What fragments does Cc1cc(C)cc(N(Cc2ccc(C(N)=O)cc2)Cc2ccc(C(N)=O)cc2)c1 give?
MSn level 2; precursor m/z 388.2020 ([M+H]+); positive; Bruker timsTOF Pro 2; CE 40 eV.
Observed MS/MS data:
# Product m/z|Relative intensity
91.054|4
105.034|7
106.065|55
118.042|16
132.081|5
133.089|8
134.061|96
134.097|20
208.112|5
209.120|55
210.127|41
226.123|6
236.108|7
237.114|7
237.139|6
239.118|10
253.134|62
254.141|100
343.181|14
371.175|9
Ion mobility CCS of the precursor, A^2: 203.2
